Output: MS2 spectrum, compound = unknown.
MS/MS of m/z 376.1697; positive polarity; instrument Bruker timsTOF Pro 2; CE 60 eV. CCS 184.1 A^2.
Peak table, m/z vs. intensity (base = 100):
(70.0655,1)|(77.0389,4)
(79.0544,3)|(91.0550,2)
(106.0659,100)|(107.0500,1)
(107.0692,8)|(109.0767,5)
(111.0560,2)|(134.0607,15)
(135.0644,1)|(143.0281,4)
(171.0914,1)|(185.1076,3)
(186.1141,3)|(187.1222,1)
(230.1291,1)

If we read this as [M+H]+, the neutral should be 376.1697 - 1.0073 = 375.1624 Da.
Taking C19H25N3O3S from the 81 candidates at 10 ppm (+2.0 ppm error, RDBE 9).
MS2 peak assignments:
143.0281 C5H7N2OS+, loss of C14H19NO2
134.0607 C8H8NO+, loss of C11H18N2O2S
109.0767 C6H9N2+, loss of C13H17NO3S
106.0659 C7H8N+, loss of C12H18N2O3S
79.0544 C6H7+, loss of C13H19N3O3S
77.0389 C6H5+, loss of C13H21N3O3S; phenyl
Fragment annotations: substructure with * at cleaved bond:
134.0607 *Cc1ccc(C(N)=O)cc1
79.0544 *c1ccc(*)cc1
77.0389 *c1ccc(*)cc1
The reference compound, Cc1nc(S(=O)(=O)Cc2ccc(C(N)=O)cc2)n(C2CCCCC2)c1C, has the formula C19H25N3O3S.
